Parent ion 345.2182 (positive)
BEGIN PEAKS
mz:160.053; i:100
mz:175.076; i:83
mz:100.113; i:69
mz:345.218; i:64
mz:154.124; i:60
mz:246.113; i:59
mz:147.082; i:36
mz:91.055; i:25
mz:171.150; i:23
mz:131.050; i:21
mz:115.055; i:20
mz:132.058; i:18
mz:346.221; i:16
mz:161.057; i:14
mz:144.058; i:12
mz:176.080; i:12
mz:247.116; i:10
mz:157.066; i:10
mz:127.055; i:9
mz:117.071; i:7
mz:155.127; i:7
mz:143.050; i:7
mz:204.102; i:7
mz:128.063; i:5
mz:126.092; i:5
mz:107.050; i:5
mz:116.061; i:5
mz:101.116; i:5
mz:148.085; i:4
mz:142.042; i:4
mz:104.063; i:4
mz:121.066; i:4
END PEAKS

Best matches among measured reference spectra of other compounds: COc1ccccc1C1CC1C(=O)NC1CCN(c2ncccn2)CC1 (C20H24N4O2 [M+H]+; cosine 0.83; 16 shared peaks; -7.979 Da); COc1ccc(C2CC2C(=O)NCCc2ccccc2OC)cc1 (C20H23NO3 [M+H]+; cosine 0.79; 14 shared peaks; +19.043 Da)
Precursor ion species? [M+H]+
Determine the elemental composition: C20H28N2O3
Annotated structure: COc1ccccc1C1CC1C(=O)NCCC(=O)N1CCCCCC1
Which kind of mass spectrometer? Bruker timsTOF Pro 2
Collision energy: stepped 20/40/60 eV
Collision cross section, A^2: 190.4
